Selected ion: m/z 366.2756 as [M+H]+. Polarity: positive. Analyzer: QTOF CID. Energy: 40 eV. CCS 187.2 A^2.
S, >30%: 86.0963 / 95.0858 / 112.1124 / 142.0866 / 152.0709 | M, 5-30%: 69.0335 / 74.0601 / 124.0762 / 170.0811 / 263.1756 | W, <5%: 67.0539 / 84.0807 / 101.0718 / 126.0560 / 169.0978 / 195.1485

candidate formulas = C13H35N9OS (-0.6 ppm), C20H35N3O3 (+1.3 ppm), C17H36FN3O4 (-1.8 ppm), C18H37F2N3S (+1.9 ppm), C20H38ClF2N (+6.1 ppm); 18 CHNOPSFCl formulas within 10 ppm
formula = C20H35N3O3
precursor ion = C20H36N3O3+
groups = amide; alcohol; tertiary amine; piperidine
smiles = CC(O)C(NC(=O)C1CC1)C(=O)NCC1(N2CCCCC2)CCCCC1
name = 2-(cyclopropylformamido)-3-hydroxy-N-{[1-(piperidin-1-yl)cyclohexyl]methyl}butanamide
